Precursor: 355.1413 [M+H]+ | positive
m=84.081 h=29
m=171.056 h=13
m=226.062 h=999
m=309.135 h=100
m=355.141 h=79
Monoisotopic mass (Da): 354.1328. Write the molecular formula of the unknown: C18H18N4O4. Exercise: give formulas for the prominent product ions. 309.135 C17H17N4O2+; 226.062 C12H8N3O2+. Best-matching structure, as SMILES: O=C(Nc1cccc(C(=O)N2CCCCC2C(=O)O)c1)c1cnccn1. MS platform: Bruker timsTOF Pro 2. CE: 20 eV. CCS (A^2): 186.9.
